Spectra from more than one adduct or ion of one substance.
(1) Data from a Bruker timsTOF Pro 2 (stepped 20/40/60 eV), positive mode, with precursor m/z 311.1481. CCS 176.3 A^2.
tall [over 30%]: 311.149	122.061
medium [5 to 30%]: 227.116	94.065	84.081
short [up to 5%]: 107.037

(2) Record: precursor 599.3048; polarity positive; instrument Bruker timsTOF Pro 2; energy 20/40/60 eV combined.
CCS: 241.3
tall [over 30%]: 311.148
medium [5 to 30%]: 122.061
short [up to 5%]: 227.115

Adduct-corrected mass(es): 288.1589 from 311.1481 as [M+Na]+; 288.1578 from 599.3048 as [2M+Na]+.
Suggest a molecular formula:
C15H20N4O2
For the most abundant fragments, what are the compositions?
from the [2M+Na]+ precursor, 311.148 C15H20N4NaO2+, 227.115 C12H16N2NaO+, 122.061 C7H8NO+
SMILES:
CCc1[nH]ccc1C(=O)NC(C)(c1noc(C)n1)C1CC1
